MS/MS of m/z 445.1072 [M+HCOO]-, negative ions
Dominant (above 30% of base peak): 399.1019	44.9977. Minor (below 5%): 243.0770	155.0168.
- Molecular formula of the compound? C20H20N2O5S
- Parent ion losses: CH2O2 (formic acid from the adduct) to 399.1019
- Candidate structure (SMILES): c1(OC)ccc(-c2nc(CCNC(=O)c3cccc(S(C)(=O)=O)c3)co2)cc1
- MS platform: Orbitrap ID-X
- Which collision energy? NCE 20%
